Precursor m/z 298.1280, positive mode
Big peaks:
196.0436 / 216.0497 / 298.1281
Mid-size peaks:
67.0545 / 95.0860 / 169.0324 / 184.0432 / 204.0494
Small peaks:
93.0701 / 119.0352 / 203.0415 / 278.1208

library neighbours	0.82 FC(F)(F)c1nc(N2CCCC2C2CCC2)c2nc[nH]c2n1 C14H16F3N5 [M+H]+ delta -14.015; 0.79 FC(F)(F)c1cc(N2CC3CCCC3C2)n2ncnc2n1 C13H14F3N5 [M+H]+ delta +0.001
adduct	[M+H]+
formula	C13H14F3N5
fragments	278.1208 C13H14F2N5+, 216.0497 C7H5F3N5+, 204.0494 C6H5F3N5+, 196.0436 C7H4F2N5+, 184.0432 C6H4F2N5+, 169.0324 C6H3F2N4+, 95.0860 C7H11+, 67.0545 C5H7+
neutral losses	FH (hydrogen fluoride) to 278.1208
smiles	C1CC2CCN(c3nc(C(F)(F)F)nc4[nH]cnc34)C2C1
instrument	Bruker timsTOF Pro 2
collision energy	40 eV
ccs	160.9
